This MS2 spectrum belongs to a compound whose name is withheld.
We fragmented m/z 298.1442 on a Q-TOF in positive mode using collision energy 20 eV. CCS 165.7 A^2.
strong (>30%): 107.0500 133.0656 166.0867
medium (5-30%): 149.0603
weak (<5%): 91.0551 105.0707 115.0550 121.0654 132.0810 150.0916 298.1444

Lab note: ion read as [M+H]+, so M = 298.1442 - 1.0073 = 297.1369 Da.
Formula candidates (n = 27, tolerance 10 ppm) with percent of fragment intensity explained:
C11H19N7OS -0.9 ppm, 100%
C18H19NO3 +1.4 ppm, 100%
C15H20FNO4 -2.4 ppm, 100%
C13H20ClN5O +4.3 ppm, 100%
Equal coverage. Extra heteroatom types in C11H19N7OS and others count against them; C18H19NO3 stands (+1.4 ppm, RDBE 10).
Product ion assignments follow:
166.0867 C9H12NO2+, loss of C9H8O
149.0603 C9H9O2+, loss of C9H11NO
133.0656 C9H9O+, loss of C9H11NO2
107.0500 C7H7O+, loss of C11H13NO2; hydroxybenzyl
105.0707 C8H9+, loss of C10H11NO3
Pretty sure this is N-[(1R,2S)-2-hydroxy-2,3-dihydro-1H-inden-1-yl]-3-(4-hydroxyphenyl)propanamide, C18H19NO3, SMILES O=C(CCc1ccc(O)cc1)NC1c2ccccc2CC1O.
A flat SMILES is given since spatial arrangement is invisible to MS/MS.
